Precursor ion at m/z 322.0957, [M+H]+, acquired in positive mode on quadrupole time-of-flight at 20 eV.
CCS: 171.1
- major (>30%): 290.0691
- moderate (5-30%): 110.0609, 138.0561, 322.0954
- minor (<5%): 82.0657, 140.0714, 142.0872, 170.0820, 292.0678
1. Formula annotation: C15H16ClN3O3
2. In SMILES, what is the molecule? c1cccc(Cl)c1-c1noc(C2CC(=O)N(CCOC)C2)n1
